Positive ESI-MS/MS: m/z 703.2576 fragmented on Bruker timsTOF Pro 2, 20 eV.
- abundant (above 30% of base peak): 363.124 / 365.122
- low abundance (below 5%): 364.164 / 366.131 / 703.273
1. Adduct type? [2M+Na]+
2. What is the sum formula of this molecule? C17H22ClFN2O2
3. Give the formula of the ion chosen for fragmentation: C34H44Cl2F2N4NaO4+
